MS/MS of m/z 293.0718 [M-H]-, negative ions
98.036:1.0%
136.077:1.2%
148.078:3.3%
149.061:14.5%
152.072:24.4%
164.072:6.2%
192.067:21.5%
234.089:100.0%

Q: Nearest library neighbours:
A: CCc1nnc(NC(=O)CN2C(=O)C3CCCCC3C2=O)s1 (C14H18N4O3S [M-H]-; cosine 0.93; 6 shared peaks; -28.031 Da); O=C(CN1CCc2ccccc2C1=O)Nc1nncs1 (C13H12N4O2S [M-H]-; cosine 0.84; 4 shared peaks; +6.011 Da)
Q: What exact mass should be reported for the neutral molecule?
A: 294.0787
Q: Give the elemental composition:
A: C12H14N4O3S
Q: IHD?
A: 8
Q: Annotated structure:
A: O=C(CN1C(=O)C2CCCCC2C1=O)Nc1nncs1
Q: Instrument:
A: Bruker timsTOF Pro 2
Q: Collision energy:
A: 40 eV
Q: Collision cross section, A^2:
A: 163.6
